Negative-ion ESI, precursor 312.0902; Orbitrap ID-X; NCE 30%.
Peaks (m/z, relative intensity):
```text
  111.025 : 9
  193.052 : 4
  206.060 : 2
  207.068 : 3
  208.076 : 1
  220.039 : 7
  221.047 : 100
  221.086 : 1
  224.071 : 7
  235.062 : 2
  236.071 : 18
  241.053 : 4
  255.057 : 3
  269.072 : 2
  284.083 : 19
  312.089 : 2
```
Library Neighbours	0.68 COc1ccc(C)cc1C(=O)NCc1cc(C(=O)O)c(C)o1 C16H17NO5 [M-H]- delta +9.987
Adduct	[M-H]-
Formula	C15H12FN5O2
Groups	amide, methoxy, benzene ring, aryl fluoride
Smiles	COc1ccc(C(=O)Nc2cccc(-c3nn[nH]n3)c2)c(F)c1
